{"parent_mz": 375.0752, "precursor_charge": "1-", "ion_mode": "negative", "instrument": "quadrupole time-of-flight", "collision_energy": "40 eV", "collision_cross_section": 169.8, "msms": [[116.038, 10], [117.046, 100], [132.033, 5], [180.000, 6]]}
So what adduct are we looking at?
[M-H]-
Molecular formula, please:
C14H15F3N4O3S
Looking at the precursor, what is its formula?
C14H14F3N4O3S-
Which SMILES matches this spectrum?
O=C1C(NS(=O)(=O)c2c[nH]c3ncccc23)CCCN1CC(F)(F)F
